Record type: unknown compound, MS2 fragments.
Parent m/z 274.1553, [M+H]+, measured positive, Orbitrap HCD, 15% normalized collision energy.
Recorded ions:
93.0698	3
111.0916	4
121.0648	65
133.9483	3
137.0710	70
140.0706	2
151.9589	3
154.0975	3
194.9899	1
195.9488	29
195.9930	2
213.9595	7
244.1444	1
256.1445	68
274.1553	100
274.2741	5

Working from [M+H]+: M = 274.1553 - 1.0073 = 273.1480 Da.
Against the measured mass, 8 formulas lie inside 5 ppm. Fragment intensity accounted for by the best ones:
C7H21ClFN7O 0.0 ppm, 51%
C15H19N3O2 +1.1 ppm, 83%
C12H20FN3O3 -3.1 ppm, 56%
C13H24NO3P -5.0 ppm, 27%
Selected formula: C15H19N3O2 (error +1.1 ppm, RDBE 8).
Here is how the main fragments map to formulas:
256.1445 C15H18N3O+, loss of water (H2O)
154.0975 C7H12N3O+, loss of C8H8O
137.0710 C7H9N2O+, loss of C8H11NO
121.0648 C8H9O+, loss of C7H11N3O
111.0916 C6H11N2+, loss of C9H9NO2
93.0698 C7H9+, loss of C8H11N3O2
Bond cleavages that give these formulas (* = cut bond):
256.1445 *Cc1ccc(CNC(=O)c2cn(C)nc2CC)cc1
154.0975 *NC(=O)c1cn(C)nc1CC
137.0710 *C(=O)c1cn(C)nc1CC
121.0648 *Cc1ccc(CO)cc1
The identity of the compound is CCc1nn(C)cc1C(=O)NCc1ccc(CO)cc1, formula C15H19N3O2.
